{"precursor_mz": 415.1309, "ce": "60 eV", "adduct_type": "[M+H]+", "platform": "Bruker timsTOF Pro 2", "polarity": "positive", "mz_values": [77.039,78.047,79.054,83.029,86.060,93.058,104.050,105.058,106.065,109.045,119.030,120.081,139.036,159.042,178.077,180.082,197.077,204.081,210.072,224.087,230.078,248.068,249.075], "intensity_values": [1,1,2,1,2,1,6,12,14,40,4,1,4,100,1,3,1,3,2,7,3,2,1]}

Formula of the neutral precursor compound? C19H21F3N2O3S
Proposed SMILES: Cc1ccc(NCc2ccccc2C(F)(F)F)cc1S(=O)(=O)N1CCOCC1
Record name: 4-methyl-3-(morpholine-4-sulfonyl)-N-{[2-(trifluoromethyl)phenyl]methyl}aniline
